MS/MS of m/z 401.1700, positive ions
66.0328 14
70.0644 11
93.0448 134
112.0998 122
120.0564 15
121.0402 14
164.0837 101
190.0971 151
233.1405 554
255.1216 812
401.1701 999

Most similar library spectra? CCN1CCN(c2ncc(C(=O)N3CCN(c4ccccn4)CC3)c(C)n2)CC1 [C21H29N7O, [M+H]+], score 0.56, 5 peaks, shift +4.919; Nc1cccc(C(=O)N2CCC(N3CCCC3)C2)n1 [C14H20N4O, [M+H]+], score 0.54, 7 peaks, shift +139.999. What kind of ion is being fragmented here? [M+Na]+. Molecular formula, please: C20H22N6O2. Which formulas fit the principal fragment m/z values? 255.1216 C12H16N4NaO+; 233.1405 C12H17N4O+; 190.0971 C10H12N3O+; 112.0998 C6H12N2+; 93.0448 C5H5N2+. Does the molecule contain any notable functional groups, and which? amide, tertiary amine, benzene ring, piperazine. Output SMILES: Cc1cnc(C(=O)N2CCN(C(C)c3nc(-c4ccccc4)no3)CC2)cn1. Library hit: 2-methyl-5-{4-[1-(3-phenyl-1,2,4-oxadiazol-5-yl)ethyl]piperazine-1-carbonyl}pyrazine. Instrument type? Bruker timsTOF Pro 2. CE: stepped 20/40/60 eV. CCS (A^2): 191.1.
